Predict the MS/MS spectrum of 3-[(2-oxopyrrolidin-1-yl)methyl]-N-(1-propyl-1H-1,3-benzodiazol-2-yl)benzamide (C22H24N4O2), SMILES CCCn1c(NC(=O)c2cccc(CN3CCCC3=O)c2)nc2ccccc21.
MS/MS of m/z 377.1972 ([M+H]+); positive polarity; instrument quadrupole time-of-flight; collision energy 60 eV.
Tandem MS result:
dominant (> 30 %) | 91.055, 119.049
intermediate (5–30 %) | 98.060, 117.065, 118.065, 131.075, 146.097, 174.092, 202.089
minor (≤ 5 %) | 106.066, 129.070, 160.051
Ion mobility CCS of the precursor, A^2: 189.8
